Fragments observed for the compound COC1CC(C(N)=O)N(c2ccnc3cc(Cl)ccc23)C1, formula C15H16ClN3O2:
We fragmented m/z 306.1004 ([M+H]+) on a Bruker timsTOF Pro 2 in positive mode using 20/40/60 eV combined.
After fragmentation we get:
[128.0496, 4]
[156.0685, 4]
[163.0187, 16]
[168.0689, 12]
[169.0755, 6]
[177.0346, 21]
[191.0373, 9]
[203.0375, 63]
[231.0660, 6]
[235.0636, 11]
[306.1012, 100]
